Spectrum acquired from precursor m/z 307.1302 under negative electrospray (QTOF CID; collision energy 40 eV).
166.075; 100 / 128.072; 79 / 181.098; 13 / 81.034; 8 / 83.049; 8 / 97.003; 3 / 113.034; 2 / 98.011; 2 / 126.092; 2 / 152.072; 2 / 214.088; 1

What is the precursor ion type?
[M-H]-
Candidate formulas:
C15H20N2O5 (+0.8 ppm), C14H21N4O2P (-8.9 ppm), C19H20N2S (+8.9 ppm), C11H21F5N2S (+9.5 ppm); 32 CHNOPSFCl formulas within 10 ppm
What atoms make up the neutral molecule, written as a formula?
C15H20N2O5
double_bond_equivalents:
7
2D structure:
Cc1ccoc1C(=O)N(C)CC(=O)N1CCCC(C(=O)O)C1
Name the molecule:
1-{2-[N-methyl-1-(3-methylfuran-2-yl)formamido]acetyl}piperidine-3-carboxylic acid
